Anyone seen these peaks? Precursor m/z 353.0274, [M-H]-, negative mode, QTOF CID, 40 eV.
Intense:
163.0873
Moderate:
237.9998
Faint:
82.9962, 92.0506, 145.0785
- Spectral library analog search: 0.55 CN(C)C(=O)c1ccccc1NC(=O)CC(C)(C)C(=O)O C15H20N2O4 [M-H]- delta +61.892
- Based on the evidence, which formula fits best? C14H14N2O5S2
- Peak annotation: 237.9998 C10H8NO2S2-; 163.0873 C9H11N2O-
- double_bond_equivalents: 9
- Which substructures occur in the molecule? carboxylic acid; amide; aniline nitrogen; sulfonamide; benzene ring; thiophene
- SMILES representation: N(CCC(N)=O)(c1ccccc1)S(=O)(=O)c1cc(C(=O)O)cs1
